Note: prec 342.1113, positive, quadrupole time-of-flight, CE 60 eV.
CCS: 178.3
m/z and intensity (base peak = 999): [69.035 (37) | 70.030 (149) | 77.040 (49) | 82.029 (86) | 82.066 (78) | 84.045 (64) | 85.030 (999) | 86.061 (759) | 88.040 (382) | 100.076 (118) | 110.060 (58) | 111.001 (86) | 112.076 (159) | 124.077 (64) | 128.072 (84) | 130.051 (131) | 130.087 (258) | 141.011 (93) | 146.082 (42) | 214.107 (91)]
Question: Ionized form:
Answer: [M+H]+
Question: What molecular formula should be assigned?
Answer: C16H20ClNO5
Question: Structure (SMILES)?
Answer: C(CCC(=O)N1CCOC(CC(=O)O)C1)Oc1ccccc1Cl
